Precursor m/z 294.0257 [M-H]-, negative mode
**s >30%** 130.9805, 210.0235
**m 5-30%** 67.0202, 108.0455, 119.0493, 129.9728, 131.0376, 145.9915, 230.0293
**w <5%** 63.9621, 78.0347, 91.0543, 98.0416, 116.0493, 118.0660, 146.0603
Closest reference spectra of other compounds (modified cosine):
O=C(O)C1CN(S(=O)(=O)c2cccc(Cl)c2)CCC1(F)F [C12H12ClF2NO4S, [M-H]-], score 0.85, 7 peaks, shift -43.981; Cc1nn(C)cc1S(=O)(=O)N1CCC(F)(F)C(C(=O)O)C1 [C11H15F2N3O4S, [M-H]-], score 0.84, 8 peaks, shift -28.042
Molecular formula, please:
C10H11F2NO5S
Assign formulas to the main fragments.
230.0293 C9H9FNO3S-; 210.0235 C9H8NO3S-; 145.9915 C4H4NO3S-; 130.9805 C4H3O3S-; 129.9728 C4H2O3S-; 98.0416 C5H5FN-
Please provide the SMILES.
O=C(O)C1CN(S(=O)(=O)c2ccoc2)CCC1(F)F
Which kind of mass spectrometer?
Bruker timsTOF Pro 2
CE:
40 eV
CCS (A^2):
242.2
